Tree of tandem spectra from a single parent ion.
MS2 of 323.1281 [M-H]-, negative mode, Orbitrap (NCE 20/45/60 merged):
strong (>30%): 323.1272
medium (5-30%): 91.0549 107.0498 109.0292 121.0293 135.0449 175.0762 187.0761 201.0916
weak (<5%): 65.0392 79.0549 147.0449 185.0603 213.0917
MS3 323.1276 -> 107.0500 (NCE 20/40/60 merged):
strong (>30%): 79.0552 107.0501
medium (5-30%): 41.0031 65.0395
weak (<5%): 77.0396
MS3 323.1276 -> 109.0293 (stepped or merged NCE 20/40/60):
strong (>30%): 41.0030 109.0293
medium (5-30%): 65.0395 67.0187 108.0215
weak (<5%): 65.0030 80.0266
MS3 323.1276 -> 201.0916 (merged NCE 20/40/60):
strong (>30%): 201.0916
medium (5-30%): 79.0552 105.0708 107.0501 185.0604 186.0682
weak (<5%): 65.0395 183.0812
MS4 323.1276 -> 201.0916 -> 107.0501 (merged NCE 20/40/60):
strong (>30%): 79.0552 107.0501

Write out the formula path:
C20H19O4- -(C13H12O3)-> C7H7O-
C20H19O4- -(C14H14O2)-> C6H5O2-
C20H19O4- -(C7H6O2)-> C13H13O2- -(C6H6O)-> C7H7O-
{"formula": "C20H20O4", "name": "Glabridin", "smiles": "CC1(C)C=Cc2c(ccc3c2OCC(c2ccc(O)cc2O)C3)O1"}
